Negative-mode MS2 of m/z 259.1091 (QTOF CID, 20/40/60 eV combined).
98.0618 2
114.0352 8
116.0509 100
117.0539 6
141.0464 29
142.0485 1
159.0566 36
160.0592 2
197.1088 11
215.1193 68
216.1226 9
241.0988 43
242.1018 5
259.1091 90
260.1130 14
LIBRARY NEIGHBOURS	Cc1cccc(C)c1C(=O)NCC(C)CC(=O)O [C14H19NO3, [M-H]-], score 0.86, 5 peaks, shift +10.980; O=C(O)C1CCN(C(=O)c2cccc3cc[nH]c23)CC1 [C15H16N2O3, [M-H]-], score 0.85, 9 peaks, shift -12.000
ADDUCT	[M-H]-
FORMULA	C14H16N2O3
FRAGMENTS	241.0988 C14H13N2O2-; 215.1193 C13H15N2O-; 116.0509 C8H6N-
NAME	4-[(1H-indol-7-yl)formamido]pentanoic acid
SMILES	CC(CCC(=O)O)NC(=O)c1cccc2cc[nH]c12
